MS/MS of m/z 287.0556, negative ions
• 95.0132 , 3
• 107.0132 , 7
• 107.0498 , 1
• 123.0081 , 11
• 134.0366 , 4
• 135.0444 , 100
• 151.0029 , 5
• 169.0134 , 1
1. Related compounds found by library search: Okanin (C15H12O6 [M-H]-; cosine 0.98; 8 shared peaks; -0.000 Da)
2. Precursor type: [M-H]-
3. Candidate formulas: C11H16F4S2 (-0.3 ppm), C15H12O6 (-1.8 ppm), C8H15ClF2N4OS (+1.9 ppm), C10H15F3O4S (-5.0 ppm); 27 CHNOPSFCl formulas within 5 ppm
4. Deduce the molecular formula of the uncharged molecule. C15H12O6
5. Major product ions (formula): 151.0029 C7H3O4-; 135.0444 C8H7O2-; 134.0366 C8H6O2-; 123.0081 C6H3O3-; 107.0132 C6H3O2-
6. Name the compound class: Flavonoids
7. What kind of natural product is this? Shikimates and Phenylpropanoids > Flavonoids > Flavanones
8. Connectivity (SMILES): O=C1CC(c2ccc(O)c(O)c2)Oc2c1ccc(O)c2O
9. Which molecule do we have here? Isookanin
10. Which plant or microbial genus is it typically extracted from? Acacia
11. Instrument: Orbitrap ID-X
12. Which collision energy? 60% (normalized)
